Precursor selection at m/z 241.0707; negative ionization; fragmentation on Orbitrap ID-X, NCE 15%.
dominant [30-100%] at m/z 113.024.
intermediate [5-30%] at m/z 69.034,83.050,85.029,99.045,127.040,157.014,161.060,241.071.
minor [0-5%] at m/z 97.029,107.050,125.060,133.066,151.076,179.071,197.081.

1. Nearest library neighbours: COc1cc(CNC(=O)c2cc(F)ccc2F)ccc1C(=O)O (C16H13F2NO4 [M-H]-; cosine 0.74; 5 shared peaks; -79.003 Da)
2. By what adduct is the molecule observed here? [M-H]-
3. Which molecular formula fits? C11H14O6
4. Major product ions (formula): 113.024 C5H5O3-; 99.045 C5H7O2-; 83.050 C5H7O-
5. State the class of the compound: Dihydrofurans / Furanones
6. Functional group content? lactone; alcohol
7. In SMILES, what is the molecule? CC=CC1OC2=C(C(=O)OC2(C)O)C(O)C1O
8. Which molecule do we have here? Massarilactone D
9. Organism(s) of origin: Carpobrotus edulis
